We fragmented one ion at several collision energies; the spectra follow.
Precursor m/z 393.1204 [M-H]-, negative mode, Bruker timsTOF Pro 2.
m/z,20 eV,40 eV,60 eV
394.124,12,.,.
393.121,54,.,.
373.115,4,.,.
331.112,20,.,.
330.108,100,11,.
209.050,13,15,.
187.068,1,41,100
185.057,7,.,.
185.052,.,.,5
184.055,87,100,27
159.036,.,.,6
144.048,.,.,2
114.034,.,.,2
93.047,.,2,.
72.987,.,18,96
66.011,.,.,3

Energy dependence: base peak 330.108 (C17H17FN3OS-) at low CE -> 187.068 (C11H8FN2-) at high CE.
1. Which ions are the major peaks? 330.108 C17H17FN3OS-, 209.050 C8H9N4OS-, 187.068 C11H8FN2-, 184.055 C7H10N3OS-
2. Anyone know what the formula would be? C18H20F2N4O2S
3. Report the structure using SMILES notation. O=C(Nc1nnc(C2CCOCC2)s1)NC1(c2ccc(F)cc2F)CCC1
